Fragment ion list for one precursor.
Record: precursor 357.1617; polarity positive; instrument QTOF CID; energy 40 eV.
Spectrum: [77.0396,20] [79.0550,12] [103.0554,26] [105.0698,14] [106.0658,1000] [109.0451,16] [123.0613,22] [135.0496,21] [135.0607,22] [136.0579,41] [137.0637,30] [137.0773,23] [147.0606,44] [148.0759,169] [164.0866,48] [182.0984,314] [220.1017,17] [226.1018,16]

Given [M+H]+, one obtains M = 357.1617 - 1.0073 = 356.1544 Da.
Accurate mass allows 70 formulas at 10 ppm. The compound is C20H21FN2O3 (+2.3 ppm, 11 rings plus double bonds).
Consistent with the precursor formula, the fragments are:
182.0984 C10H13FNO+, loss of C10H9NO2
164.0866 C10H11FN+, loss of C10H11NO3
148.0759 C9H10NO+, loss of C11H12FNO2
147.0606 C10H8F+, loss of C10H14N2O3
136.0579 C8H7FN+, loss of C12H15NO3
Suggested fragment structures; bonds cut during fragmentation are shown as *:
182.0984 *N1CCOC(c2ccc(F)cc2)C1
148.0759 *Cc1ccc(NC(C)=O)cc1
Annotated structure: N-(4-{2-[2-(4-fluorophenyl)morpholin-4-yl]-2-oxoethyl}phenyl)acetamide (C20H21FN2O3), CC(=O)Nc1ccc(CC(=O)N2CCOC(c3ccc(F)cc3)C2)cc1
